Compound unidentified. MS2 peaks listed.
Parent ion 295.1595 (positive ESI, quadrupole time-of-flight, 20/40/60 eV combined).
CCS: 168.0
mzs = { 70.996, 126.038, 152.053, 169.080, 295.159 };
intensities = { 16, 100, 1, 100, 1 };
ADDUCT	[M+H]+
FORMULA	C14H22N4OS
SMILES	o1nc(C(C)(C)C)nc1C(C)NCc1csc(CC)n1
